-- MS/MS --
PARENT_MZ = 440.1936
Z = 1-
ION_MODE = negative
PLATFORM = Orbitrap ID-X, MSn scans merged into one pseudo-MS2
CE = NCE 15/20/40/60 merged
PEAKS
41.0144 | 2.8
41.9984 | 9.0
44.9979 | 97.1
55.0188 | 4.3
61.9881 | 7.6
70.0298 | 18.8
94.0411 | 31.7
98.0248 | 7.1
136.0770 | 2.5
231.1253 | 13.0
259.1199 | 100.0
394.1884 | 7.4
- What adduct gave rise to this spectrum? [M+HCOO]-
- Which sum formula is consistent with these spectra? C21H25N5O3
- How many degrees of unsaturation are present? 12
- Predicted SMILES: COc1ccccc1N1CC(C(=O)NC2CCCN(c3ncccn3)C2)CC1=O
